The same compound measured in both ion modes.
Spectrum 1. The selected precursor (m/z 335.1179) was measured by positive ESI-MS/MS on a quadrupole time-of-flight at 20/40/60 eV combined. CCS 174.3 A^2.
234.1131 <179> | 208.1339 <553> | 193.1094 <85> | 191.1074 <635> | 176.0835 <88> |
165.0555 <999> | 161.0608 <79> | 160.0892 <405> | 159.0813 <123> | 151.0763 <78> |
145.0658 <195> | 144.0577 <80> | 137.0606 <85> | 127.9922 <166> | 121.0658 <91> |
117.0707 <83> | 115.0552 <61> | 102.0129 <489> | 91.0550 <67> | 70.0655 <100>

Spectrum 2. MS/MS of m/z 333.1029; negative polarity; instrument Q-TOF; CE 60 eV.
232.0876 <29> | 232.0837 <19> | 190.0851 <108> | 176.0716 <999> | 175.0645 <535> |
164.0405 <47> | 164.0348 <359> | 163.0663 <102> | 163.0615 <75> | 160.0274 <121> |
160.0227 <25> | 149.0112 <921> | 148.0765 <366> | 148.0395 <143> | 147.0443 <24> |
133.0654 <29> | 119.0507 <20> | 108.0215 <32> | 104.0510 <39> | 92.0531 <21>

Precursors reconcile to 334.1106 from 335.1179 as [M+H]+, 334.1102 from 333.1029 as [M-H]-.
FORMULA: C15H18N4O3S
FRAGMENTS: from the [M-H]- precursor, 176.0716 C10H10NO2-, 148.0765 C9H10NO-
SMILES: COc1ccc(C2CCCN2C(=O)Nc2nncs2)cc1OC
